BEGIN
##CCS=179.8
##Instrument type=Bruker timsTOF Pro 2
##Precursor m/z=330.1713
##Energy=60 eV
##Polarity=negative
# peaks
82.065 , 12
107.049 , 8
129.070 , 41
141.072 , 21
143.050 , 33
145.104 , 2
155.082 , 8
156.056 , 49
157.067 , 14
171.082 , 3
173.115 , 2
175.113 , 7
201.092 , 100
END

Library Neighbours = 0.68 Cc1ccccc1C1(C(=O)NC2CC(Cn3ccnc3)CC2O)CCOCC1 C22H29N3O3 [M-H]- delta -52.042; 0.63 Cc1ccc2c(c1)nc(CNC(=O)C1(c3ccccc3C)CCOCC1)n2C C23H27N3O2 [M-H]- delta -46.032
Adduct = [M-H]-
Formula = C19H25NO4
Fragments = 201.092 C13H13O2-; 157.067 C11H9O-; 143.050 C10H7O-; 141.072 C11H9-; 129.070 C10H9-
Smiles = Cc1ccccc1C1(C(=O)N2CCCC2CC(=O)O)CCOCC1
